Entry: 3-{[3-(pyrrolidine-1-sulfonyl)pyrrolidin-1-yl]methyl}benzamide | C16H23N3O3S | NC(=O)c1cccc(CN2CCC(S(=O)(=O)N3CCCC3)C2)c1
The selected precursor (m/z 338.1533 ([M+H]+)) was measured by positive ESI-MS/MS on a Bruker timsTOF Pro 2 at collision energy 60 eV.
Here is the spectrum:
77.0386 / 27 [C6H5+]
79.0542 / 35 [C6H7+]
91.0544 / 14 [C7H7+]
106.0655 / 73 [C7H8N+]
116.0502 / 11 [C8H6N+]
134.0606 / 100 [C8H8NO+]
Ion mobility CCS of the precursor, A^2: 178.1
